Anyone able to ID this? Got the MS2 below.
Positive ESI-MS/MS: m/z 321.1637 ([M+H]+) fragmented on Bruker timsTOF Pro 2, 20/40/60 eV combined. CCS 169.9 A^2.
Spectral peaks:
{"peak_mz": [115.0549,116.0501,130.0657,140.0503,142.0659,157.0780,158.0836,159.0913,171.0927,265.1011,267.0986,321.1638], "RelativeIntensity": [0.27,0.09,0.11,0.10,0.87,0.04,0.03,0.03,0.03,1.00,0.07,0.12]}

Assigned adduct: [M+H]+. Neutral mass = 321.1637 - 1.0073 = 320.1564 Da.
Mass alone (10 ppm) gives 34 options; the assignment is C17H24N2O2S, error +1.8 ppm, RDBE 7.
Formulas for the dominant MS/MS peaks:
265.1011 C13H17N2O2S+, loss of butene (C4H8)
142.0659 C10H8N+, loss of C7H17NO2S
140.0503 C10H6N+, loss of C7H19NO2S
130.0657 C9H8N+, loss of C8H17NO2S
Parts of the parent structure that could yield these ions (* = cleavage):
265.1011 *N(CCS(C)(=O)=O)Cc1ccc2ccccc2n1
142.0659 *Cc1ccc2ccccc2n1
140.0503 *Cc1ccc2ccccc2n1
130.0657 *c1ccc2ccccc2n1
Assigned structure CC(C)(C)N(CCS(C)(=O)=O)Cc1ccc2ccccc2n1; molecular formula C17H24N2O2S.
